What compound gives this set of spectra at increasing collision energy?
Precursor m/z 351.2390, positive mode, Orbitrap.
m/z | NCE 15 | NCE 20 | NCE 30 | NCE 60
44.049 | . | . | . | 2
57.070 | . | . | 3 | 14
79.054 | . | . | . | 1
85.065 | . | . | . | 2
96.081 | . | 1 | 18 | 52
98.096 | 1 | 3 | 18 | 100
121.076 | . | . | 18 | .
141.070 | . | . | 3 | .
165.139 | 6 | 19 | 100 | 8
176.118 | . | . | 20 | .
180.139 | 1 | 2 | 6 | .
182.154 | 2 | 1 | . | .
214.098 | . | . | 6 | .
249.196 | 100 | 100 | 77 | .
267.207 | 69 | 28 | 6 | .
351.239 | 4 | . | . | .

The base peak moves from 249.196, C15H25N2O+, at the lowest energy to 98.096, C6H12N+, at the highest.
1. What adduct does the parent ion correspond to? [M+H]+
2. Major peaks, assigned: 267.207 C15H27N2O2+, 249.196 C15H25N2O+, 176.118 C10H14N3+, 165.139 C10H17N2+, 121.076 C7H9N2+, 98.096 C6H12N+, 96.081 C6H10N+, 57.070 C4H9+
3. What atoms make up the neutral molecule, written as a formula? C18H30N4O3
4. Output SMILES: Cc1noc(C2CC(O)CN2CC2CCN(C(=O)CC(C)C)CC2)n1
